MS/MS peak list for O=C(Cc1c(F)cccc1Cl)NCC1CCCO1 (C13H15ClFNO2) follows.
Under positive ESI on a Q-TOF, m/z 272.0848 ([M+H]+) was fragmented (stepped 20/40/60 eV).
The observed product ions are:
m/z 143.006 intensidad 1.000 <C7H5ClF+>
m/z 102.092 intensidad 0.494 <C5H12NO+>
m/z 272.086 intensidad 0.266 <C13H16ClFNO2+>
m/z 85.065 intensidad 0.255 <C5H9O+>
m/z 188.028 intensidad 0.181 <C8H8ClFNO+>
m/z 107.029 intensidad 0.123 <C7H4F+>
m/z 108.037 intensidad 0.077 <C7H5F+>
Collision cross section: 156.6
